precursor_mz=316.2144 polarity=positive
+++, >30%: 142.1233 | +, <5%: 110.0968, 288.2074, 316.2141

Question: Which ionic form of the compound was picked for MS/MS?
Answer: [M+H]+
Question: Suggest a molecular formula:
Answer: C17H25N5O
Question: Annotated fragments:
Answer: 142.1233 C8H16NO+
Question: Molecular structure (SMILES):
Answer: COCC1CCCN(Cc2nnnn2-c2c(C)cccc2C)C1
Question: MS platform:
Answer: Bruker timsTOF Pro 2
Question: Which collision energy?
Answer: 20 eV
